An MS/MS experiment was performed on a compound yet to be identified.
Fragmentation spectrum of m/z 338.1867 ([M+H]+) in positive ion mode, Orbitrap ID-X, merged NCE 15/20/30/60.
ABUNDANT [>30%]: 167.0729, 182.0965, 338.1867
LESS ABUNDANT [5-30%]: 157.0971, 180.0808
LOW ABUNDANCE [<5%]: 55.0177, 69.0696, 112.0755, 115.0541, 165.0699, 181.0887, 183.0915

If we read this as [M+H]+, the neutral should be 338.1867 - 1.0073 = 337.1794 Da.
Of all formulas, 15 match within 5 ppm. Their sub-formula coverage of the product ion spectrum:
C11H25FN7O2P +0.8 ppm, 68%
C13H23N9S -0.9 ppm, 89%
C20H23N3O2 +1.2 ppm, 100%
m/z 112.0755: C6H10NO+ (C20H23N3O2); unassigned (C13H23N9S).
Of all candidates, C20H23N3O2 explains the product ions best (+1.2 ppm, RDBE 11).
Formulas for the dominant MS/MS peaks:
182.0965 C13H12N+, loss of C7H12N2O2
180.0808 C13H10N+, loss of C7H14N2O2
167.0729 C12H9N+, loss of C8H15N2O2
157.0971 C7H13N2O2+, loss of C13H11N
112.0755 C6H10NO+, loss of C14H14N2O
The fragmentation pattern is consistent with CC(NC(=O)C1(C)CCC(=O)NC1)c1ccc(-c2cccnc2)cc1, formula C20H23N3O2.
